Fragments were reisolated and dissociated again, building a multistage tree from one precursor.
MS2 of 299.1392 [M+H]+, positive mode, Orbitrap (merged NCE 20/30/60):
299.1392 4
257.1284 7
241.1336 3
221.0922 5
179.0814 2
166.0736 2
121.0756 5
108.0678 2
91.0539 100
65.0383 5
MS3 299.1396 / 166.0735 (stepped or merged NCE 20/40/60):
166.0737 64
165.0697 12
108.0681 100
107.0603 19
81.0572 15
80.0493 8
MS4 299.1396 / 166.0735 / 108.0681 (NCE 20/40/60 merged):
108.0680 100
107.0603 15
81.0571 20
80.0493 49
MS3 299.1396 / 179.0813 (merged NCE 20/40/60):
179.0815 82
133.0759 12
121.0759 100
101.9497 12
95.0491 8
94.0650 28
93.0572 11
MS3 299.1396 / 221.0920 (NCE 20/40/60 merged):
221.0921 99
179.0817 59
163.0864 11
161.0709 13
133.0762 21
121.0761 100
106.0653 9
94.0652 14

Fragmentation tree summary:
C17H19N2O3+, minus C9H9O gives C8H10N2O2+, minus C2H2O2 gives C6H8N2+
C17H19N2O3+, minus C8H8O gives C9H11N2O2+
C17H19N2O3+, minus C6H6 gives C11H13N2O3+
{"formula": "C17H18N2O3", "smiles": "CC(=O)Nc1ccc(NC(=O)COCc2ccccc2)cc1"}
